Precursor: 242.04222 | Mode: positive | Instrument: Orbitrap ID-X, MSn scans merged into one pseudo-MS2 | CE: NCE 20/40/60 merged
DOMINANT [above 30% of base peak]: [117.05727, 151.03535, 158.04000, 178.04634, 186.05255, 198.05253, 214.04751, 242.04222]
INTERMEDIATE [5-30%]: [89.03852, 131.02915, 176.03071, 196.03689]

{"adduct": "[M+H]+", "formula": "C11H6F3NO2", "fragments": "214.04751 C10H7F3NO+, 198.05253 C10H7F3N+, 196.03689 C10H5F3N+, 178.04634 C10H6F2N+, 158.04000 C10H5FN+", "neutral_losses": "CO (carbon monoxide) to 214.04751, CO2 (carbon dioxide) to 198.05253, CH2O2 (formic acid (or H2O + CO)) to 196.03689", "smiles": "O=C(O)c1cncc2c(C(F)(F)F)cccc12"}
